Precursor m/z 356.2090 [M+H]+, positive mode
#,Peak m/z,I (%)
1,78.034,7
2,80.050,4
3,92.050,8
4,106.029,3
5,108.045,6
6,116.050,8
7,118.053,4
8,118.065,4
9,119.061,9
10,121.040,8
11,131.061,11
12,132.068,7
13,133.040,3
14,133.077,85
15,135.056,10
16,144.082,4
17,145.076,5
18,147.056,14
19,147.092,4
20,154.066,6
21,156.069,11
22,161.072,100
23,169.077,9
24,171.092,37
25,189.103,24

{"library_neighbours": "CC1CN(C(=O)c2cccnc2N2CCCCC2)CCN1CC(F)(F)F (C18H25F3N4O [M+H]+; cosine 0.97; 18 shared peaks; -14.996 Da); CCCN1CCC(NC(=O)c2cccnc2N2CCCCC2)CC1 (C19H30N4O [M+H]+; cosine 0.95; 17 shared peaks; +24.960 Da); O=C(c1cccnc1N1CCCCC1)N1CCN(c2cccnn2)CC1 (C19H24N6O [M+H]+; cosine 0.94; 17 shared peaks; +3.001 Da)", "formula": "C19H25N5O2", "precursor_ion": "C19H26N5O2+", "fragments": "189.103 C11H13N2O+, 171.092 C11H11N2+, 161.072 C9H9N2O+, 147.056 C8H7N2O+, 133.077 C8H9N2+", "smiles": "Cc1cnn(C2C(O)CC2NC(=O)c2cccnc2N2CCCCC2)c1", "instrument": "Bruker timsTOF Pro 2", "collision_energy": "60 eV"}
